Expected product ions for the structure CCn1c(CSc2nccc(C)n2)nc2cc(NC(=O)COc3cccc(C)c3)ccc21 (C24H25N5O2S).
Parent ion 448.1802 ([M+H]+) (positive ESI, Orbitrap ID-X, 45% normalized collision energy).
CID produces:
LARGE [over 30%]: 322.155 [C19H20N3O2+]
MEDIUM [5 to 30%]: 415.200, 308.149, 295.132 [C17H17N3O2+], 215.105, 214.098 [C12H12N3O+], 187.074 [C10H9N3O+], 175.110 [C10H13N3+]
